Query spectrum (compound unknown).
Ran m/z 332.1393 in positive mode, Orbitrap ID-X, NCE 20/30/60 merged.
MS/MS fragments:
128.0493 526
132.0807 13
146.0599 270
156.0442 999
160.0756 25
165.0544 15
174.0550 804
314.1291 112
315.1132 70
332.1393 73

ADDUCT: [M+H]+
NEUTRAL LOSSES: H2O (water) to 314.1291
FORMULA: C20H17N3O2
GROUPS: amide; benzene ring; pyridine
NAME: 1-(quinoline-8-carbonyl)-1,2,3,4-tetrahydroquinoline-5-carboxamide
SMILES: NC(=O)c1cccc2c1CCCN2C(=O)c1cccc2cccnc12
